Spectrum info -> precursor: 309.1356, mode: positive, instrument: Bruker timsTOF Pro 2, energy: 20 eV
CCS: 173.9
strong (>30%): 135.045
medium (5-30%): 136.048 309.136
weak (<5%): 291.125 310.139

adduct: [M+H]+
formula: C17H16N4O2
rdbe: 12
smiles: COc1ccc(C(=O)Nc2ccccc2-c2nncn2C)cc1
